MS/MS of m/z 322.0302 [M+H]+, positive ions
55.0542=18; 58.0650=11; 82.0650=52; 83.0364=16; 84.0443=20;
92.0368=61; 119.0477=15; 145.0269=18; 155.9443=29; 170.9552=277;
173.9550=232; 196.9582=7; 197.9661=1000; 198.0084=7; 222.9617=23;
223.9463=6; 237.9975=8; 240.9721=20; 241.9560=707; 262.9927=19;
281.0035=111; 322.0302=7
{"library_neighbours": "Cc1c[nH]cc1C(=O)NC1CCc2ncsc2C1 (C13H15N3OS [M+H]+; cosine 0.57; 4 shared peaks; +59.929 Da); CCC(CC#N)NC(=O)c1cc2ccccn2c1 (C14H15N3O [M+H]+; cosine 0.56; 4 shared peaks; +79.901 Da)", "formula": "C12H12BrN5O", "fragments": "281.0035 C10H10BrN4O+, 197.9661 C6H5BrN3+, 92.0368 C5H4N2+, 82.0650 C5H8N+", "smiles": "CCC(CC#N)NC(=O)c1nnc2ccc(Br)cn12", "instrument": "Orbitrap ID-X", "collision_energy": "NCE 45"}
